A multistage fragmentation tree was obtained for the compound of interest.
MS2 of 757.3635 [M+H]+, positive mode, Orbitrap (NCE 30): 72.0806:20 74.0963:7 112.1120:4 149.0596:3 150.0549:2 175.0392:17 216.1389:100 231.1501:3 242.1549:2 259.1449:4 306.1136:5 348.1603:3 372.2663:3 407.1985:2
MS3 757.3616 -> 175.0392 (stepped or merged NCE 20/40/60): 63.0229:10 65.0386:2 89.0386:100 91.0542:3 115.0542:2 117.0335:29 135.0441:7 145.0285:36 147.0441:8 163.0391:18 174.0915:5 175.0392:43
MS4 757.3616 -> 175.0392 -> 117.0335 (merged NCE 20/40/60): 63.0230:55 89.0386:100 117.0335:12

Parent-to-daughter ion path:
C42H53N4O7S+ -(C32H46N4O4S)-> C10H7O3+ -(C2H2O2)-> C8H5O+
Question: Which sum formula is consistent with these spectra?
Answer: C42H52N4O7S
Question: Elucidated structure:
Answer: C1(C)CCCC(C)N1Cc1ccc(CC(NC(=O)CC(NS(=O)(=O)c2ccc3cc(OC)ccc3c2)c2ccc3c(c2)OCO3)C(=O)N(C)C(C)C)cc1
